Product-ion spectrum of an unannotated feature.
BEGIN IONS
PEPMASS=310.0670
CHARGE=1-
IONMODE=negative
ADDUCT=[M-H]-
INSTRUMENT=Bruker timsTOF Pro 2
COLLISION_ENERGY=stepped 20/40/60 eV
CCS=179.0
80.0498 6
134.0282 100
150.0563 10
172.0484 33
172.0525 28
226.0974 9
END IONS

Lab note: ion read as [M-H]-, so M = 310.0670 + 1.0073 = 311.0743 Da.
61 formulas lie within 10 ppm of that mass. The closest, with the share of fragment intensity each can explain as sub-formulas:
C11H8F3N7O +0.1 ppm, 95%
C13H14FN3O3S +0.9 ppm, 100%
C10H15F2N3O4S -2.8 ppm, 100%
C8H15ClFN7OS +3.7 ppm, 100%
C13H17N3O2S2 -6.2 ppm, 100%
C13H17N3O2S2 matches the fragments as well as C13H14FN3O3S; still, the formula is C13H14FN3O3S (+0.9 ppm, RDBE 8).
Consistent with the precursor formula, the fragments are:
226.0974 C13H12N3O-, loss of FHO2S
134.0282 C4H8NO2S-, loss of C9H5FN2O
80.0498 C5H6N-, loss of C8H7FN2O3S
Parts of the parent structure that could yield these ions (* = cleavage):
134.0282 *N1CCS(=O)(=O)CC1
These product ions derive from c1cc(F)c(CNC(=O)N2CCS(=O)(=O)CC2)cc1C#N, molecular formula C13H14FN3O3S.
